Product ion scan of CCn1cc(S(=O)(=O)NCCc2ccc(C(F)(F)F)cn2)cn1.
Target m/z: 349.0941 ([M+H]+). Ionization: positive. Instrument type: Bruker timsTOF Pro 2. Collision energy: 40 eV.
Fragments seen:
97.077: 233
111.056: 92
159.023: 1000
162.053: 131
174.053: 650
187.048: 112
189.064: 345
253.026: 293
